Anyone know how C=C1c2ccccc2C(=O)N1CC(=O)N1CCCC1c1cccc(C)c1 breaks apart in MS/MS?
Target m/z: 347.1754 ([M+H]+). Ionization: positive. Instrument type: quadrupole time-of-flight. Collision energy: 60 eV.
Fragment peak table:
S [over 30%] at m/z 103.055 [C8H7+], 158.061 [C10H8NO+].
M [5 to 30%] at m/z 77.039 [C6H5+], 101.039 [C8H5+], 105.070 [C8H9+], 129.034 [C9H5O+], 130.029 [C8H4NO+], 131.050 [C9H7O+].
W [up to 5%] at m/z 91.054 [C7H7+], 102.034 [C7H4N+], 115.055 [C9H7+], 117.070 [C9H9+], 128.056, 145.101 [C11H13+].
CCS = 180.9
